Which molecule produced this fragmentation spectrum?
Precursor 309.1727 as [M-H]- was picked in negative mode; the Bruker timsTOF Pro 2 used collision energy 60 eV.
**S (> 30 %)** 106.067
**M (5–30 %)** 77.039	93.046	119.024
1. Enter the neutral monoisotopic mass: 310.1794
2. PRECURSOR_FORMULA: C18H21N4O-
3. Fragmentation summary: 119.024 C6H3N2O-, 106.067 C7H8N-, 93.046 C5H5N2-, 77.039 C6H5-
4. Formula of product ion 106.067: C7H8N-
5. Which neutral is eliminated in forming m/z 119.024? C12H18N2
6. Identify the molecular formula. C18H22N4O
7. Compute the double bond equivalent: 10
8. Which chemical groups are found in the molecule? aniline nitrogen, urea, benzene ring, pyridine, piperidine
9. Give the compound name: 4-[methyl(phenyl)amino]-N-(pyridin-4-yl)piperidine-1-carboxamide
10. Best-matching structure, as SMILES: CN(c1ccccc1)C1CCN(C(=O)Nc2ccncc2)CC1
